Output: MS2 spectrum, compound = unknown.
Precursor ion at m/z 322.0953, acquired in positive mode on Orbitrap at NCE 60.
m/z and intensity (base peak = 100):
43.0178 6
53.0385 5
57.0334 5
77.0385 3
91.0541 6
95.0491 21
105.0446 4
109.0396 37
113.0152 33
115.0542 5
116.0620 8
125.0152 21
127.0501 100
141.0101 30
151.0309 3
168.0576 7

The [M+H]+ assignment implies a neutral mass of 322.0953 - 1.0073 = 321.0880 Da.
30 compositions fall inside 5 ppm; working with C15H16ClN3O3 (0.0 ppm; RDBE 9).
Fragments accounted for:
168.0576 C9H11ClN+, loss of C6H6N2O3
141.0101 C7H6ClO+, loss of C8H11N3O2
125.0152 C7H6Cl+, loss of C8H11N3O3; chlorobenzyl
116.0620 C9H8+, loss of C6H9ClN3O3
115.0542 C9H7+, loss of C6H10ClN3O3
113.0152 C6H6Cl+, loss of C9H11N3O3
109.0396 C5H5N2O+, loss of C10H12ClNO2
57.0334 C3H5O+, loss of C12H12ClN3O2
53.0385 C4H5+, loss of C11H12ClN3O3
Portions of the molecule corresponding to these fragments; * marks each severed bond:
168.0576 *NC(*)(CC)c1ccc(Cl)cc1
113.0152 *c1ccc(Cl)cc1
109.0396 *C(=O)c1cc(C)[nH]n1
What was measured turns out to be CCC(NC(=O)c1cc(C)[nH]n1)(C(=O)O)c1ccc(Cl)cc1, i.e. C15H16ClN3O3.
